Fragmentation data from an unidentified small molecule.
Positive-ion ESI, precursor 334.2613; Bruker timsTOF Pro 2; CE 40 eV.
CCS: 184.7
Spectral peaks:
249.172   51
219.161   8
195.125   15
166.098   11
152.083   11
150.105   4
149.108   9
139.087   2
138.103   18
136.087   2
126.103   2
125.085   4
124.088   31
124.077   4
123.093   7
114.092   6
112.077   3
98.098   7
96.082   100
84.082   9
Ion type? [M+H]+. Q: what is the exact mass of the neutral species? 333.2529. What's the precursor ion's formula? C18H32N5O+. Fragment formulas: 249.172 C13H21N4O+, 195.125 C9H15N4O+, 138.103 C7H12N3+, 124.088 C6H10N3+, 96.082 C6H10N+. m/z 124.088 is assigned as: C6H10N3+. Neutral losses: C5H11N (piperidine) to 249.172. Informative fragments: 84.082 = tetrahydropyridinium (piperidine type). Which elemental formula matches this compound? C18H31N5O. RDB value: 6. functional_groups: amide; tertiary amine; piperidine; pyrrolidine; pyrazole. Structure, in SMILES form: C1CCCCN1CC1CCCN1CC(=O)Nc1c(C)nn(C)c1C.
